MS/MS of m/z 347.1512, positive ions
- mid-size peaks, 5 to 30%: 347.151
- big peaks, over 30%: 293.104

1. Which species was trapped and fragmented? [M+H]+
2. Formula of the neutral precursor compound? C20H18N4O2
3. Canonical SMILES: N#Cc1ccc(CCc2nc(-c3ccc(OCC4CC4)nc3)no2)cc1
4. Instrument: Bruker timsTOF Pro 2
5. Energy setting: 20 eV
6. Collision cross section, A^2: 179.5
